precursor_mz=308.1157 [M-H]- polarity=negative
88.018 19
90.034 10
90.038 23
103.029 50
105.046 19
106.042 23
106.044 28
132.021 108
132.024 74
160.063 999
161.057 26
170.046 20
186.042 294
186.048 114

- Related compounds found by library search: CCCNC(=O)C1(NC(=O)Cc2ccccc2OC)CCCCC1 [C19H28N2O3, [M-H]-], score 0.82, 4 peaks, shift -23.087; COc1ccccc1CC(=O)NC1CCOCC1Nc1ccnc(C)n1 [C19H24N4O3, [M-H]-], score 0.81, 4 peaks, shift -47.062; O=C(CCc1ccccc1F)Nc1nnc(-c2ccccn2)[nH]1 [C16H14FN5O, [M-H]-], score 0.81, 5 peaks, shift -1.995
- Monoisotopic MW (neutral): 309.1226
- Possible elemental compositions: C16H15N5O2 (+1.3 ppm), C16H23NOS2 (+2.8 ppm), C8H20ClN9S (-6.8 ppm); 32 CHNOPSFCl formulas within 10 ppm
- What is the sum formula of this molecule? C16H15N5O2
- Exercise: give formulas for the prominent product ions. 132.024 C8H4O2-
- Best-matching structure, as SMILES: COc1ccc(CC(=O)Nc2nnc(-c3ccccn3)[nH]2)cc1
- Instrument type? Bruker timsTOF Pro 2
- Which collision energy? 60 eV
- CCS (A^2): 177.2
